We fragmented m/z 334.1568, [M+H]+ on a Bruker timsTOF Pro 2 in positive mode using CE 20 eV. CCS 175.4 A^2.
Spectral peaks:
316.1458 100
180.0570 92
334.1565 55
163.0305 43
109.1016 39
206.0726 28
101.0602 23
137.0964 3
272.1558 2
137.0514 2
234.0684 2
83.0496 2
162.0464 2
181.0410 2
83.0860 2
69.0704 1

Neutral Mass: 333.1489
Precursor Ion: C17H21FN3O3+
Fragments: 316.1458 C17H19FN3O2+, 206.0726 C10H9FN3O+, 180.0570 C8H7FN3O+, 163.0305 C8H4FN2O+, 109.1016 C8H13+, 101.0602 C5H9O2+
Neutral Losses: H2O (water) to 316.1458
Formula: C17H20FN3O3
Rdbe: 9
Groups: carboxylic acid, amide, pyridine, imidazole, aryl fluoride
Smiles: CC(NC(=O)c1ncc2c(F)cccn12)C1CC(C(=O)O)C1(C)C
